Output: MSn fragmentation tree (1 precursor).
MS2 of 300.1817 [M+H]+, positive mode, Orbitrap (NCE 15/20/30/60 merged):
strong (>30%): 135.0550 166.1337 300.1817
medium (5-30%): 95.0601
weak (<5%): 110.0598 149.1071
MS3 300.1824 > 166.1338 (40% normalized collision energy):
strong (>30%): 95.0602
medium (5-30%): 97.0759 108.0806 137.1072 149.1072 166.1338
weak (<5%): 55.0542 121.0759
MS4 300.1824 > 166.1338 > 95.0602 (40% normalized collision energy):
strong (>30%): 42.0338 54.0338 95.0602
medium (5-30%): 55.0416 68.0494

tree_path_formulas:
C16H22N5O+ -(C7H6N2O)-> C9H16N3+ -(C4H9N)-> C5H7N2+
1. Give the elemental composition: C16H21N5O
2. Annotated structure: Cc1cc(NC(=O)N2CCC(Cc3cnn(C)c3)C2)ccn1
